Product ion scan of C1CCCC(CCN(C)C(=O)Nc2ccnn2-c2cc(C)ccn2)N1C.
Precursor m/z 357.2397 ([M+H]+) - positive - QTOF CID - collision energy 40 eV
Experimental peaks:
92.050|5.0%
98.097|3.0%
126.129|9.6%
145.077|2.3%
157.171|4.5%
201.077|100.0%
